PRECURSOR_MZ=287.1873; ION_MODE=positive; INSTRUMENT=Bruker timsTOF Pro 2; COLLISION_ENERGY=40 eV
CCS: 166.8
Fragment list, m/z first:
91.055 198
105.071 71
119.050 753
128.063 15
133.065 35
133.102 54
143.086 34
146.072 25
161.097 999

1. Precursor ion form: [M+H]+
2. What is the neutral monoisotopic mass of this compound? 286.1794
3. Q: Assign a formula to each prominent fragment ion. 161.097 C11H13O+, 143.086 C11H11+, 133.102 C10H13+, 133.065 C9H9O+, 119.050 C8H7O+, 105.071 C8H9+, 91.055 C7H7+
4. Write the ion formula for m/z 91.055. C7H7+
5. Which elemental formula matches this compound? C16H22N4O
6. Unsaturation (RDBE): 8
7. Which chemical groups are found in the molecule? tertiary amine; benzene ring
8. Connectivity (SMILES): CN(Cc1cccc2c1OC(C)(C)C2)Cc1ncnn1C
